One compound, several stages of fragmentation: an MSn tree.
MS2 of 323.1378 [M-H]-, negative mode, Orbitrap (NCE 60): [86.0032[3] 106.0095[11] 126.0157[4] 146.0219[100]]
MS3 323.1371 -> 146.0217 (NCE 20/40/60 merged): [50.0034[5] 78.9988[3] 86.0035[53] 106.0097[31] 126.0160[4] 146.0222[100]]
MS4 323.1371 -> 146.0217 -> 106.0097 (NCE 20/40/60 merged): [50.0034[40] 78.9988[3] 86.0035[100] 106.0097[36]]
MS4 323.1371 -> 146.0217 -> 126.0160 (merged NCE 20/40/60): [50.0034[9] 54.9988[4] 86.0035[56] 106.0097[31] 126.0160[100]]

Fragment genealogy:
C17H18F3N2O- -(C11H15NO)-> C6H3F3N- -(F2H2)-> C6HFN-
C17H18F3N2O- -(C11H15NO)-> C6H3F3N- -(FH)-> C6H2F2N-
FORMULA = C17H19F3N2O
SMILES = O=C(Nc1ccc(F)c(F)c1F)NC12CC3CC(CC(C3)C1)C2
